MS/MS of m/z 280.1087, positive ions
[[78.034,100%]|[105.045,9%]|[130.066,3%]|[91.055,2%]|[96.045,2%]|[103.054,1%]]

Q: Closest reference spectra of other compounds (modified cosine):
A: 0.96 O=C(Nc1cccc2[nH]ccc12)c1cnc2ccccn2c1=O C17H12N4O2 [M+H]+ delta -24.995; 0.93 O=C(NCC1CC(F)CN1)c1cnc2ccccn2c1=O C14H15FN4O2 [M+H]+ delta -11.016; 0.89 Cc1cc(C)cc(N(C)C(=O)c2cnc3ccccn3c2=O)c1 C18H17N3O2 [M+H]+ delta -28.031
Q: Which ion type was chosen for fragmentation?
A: [M+H]+
Q: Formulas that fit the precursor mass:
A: C16H13N3O2 (+2.3 ppm), C8H18ClN7S (-6.7 ppm), C11H13F4N3O (+7.0 ppm), C11H19FNO4P (-7.7 ppm), C9H18FN5S2 (+9.5 ppm); 25 CHNOPSFCl formulas within 10 ppm
Q: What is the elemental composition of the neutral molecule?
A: C16H13N3O2
Q: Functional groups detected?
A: amide, benzene ring, pyridine, pyrimidine
Q: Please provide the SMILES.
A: c1cccc(C)c1NC(=O)c1cnc2ccccn2c1=O
Q: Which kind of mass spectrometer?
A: Bruker timsTOF Pro 2
Q: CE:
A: 60 eV
Q: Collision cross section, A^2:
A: 159.0
